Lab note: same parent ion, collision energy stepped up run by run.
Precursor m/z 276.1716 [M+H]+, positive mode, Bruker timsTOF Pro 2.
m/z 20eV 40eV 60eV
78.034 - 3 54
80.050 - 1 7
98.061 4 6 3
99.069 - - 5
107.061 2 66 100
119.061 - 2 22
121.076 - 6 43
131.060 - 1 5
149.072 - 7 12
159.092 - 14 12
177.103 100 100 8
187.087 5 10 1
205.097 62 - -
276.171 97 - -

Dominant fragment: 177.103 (C10H13N2O+) at low energy, 107.061 (C6H7N2+) at high energy.
formula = C15H21N3O2
name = 1-(pyridin-2-yl)-3-(pyrrolidine-1-carbonyl)piperidin-3-ol
smiles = O=C(N1CCCC1)C1(O)CCCN(c2ccccn2)C1
